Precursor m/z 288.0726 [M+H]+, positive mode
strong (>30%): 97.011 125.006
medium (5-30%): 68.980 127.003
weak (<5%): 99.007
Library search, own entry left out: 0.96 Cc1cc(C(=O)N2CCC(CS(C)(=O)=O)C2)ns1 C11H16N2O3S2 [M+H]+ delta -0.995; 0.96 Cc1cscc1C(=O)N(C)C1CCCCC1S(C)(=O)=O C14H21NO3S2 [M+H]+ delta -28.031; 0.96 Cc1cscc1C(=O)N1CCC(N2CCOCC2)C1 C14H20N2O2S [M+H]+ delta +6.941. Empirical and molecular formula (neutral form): C12H17NO3S2. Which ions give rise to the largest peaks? 125.006 C6H5OS+, 97.011 C5H5S+. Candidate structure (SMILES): Cc1cscc1C(=O)N1CCS(=O)(=O)C(C)C1C. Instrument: Bruker timsTOF Pro 2. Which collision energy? 60 eV. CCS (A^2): 161.9.
